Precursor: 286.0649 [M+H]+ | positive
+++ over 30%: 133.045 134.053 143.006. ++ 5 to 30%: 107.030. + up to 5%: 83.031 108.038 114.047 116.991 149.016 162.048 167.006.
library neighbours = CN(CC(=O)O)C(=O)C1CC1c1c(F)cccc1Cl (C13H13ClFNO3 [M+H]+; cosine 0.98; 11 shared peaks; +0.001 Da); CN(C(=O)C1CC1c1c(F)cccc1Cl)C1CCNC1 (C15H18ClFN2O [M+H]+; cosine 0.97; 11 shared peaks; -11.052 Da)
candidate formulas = C13H13ClFNO3 (+2.9 ppm), C11H9F2N3O4 (+5.3 ppm), C10H11N3O7 (-7.3 ppm); 42 CHNOPSFCl formulas within 10 ppm
formula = C13H13ClFNO3
groups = carboxylic acid; amide; benzene ring; aryl fluoride; aryl chloride
name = 3-{[2-(2-chloro-6-fluorophenyl)cyclopropyl]formamido}propanoic acid
smiles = O=C(O)CCNC(=O)C1CC1c1c(F)cccc1Cl
instrument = Bruker timsTOF Pro 2
collision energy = 60 eV
ccs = 161.3
